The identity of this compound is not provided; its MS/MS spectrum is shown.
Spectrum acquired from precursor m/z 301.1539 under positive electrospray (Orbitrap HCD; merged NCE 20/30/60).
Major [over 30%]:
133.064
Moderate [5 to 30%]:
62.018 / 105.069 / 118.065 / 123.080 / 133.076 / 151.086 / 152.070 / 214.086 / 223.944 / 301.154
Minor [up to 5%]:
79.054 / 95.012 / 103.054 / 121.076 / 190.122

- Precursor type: [M+H]+
- Which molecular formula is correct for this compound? C17H20N2O3
- Structure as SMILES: Cc1ccc(C(=O)NCCCNC(=O)c2ccco2)cc1C
